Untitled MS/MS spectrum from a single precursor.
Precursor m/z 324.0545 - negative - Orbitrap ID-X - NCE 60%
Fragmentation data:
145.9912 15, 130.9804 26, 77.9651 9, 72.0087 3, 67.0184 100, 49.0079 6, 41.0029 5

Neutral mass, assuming [M-H]-: 324.0545 + 1.0073 = 325.0618 Da.
36 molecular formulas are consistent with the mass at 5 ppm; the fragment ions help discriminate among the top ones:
C12H17F2NO3S2 0.0 ppm, 100%
C14H15NO6S -0.7 ppm, 100%
C9H16ClN5O4S +1.9 ppm, 100%
C11H16FNO7S -4.2 ppm, 100%
Fragment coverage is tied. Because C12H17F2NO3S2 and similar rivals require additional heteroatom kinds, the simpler C14H15NO6S is chosen (-0.7 ppm; RDBE 8).
Fragment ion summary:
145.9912 C4H4NO3S-, loss of C10H10O3
130.9804 C4H3O3S-, loss of C10H11NO3
77.9651 NO2S-, loss of C14H14O4
72.0087 C2H2NO2-, loss of C12H12O4S
67.0184 C4H3O-, loss of C10H11NO5S
49.0079 C4H-, loss of C10H13NO6S
41.0029 C2HO-, loss of C12H13NO5S
Substructure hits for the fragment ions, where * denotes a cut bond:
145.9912 *NS(=O)(=O)c1ccoc1
130.9804 *S(=O)(=O)c1ccoc1
77.9651 *NS(*)(=O)=O
72.0087 *NC(*)C(=O)O
Structure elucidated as COc1cccc(CC(NS(=O)(=O)c2ccoc2)C(=O)O)c1; its formula is C14H15NO6S.
